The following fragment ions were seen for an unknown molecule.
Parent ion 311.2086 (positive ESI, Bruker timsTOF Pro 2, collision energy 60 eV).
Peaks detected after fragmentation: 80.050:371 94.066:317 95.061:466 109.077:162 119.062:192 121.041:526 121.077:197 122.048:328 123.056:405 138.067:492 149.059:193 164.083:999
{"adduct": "[M+H]+", "fragments": "164.083 C8H10N3O+, 138.067 C6H8N3O+, 123.056 C6H7N2O+, 122.048 C6H6N2O+, 121.041 C6H5N2O+, 95.061 C5H7N2+, 94.066 C6H8N+, 80.050 C5H6N+", "formula": "C15H26N4O3", "rdbe": "5", "groups": "methoxy; urea; pyrazole", "smiles": "COCCn1nc(C)c(NC(=O)N2CCCOC(C)C2)c1C", "name": "N-[1-(2-methoxyethyl)-3,5-dimethyl-1H-pyrazol-4-yl]-2-methyl-1,4-oxazepane-4-carboxamide"}
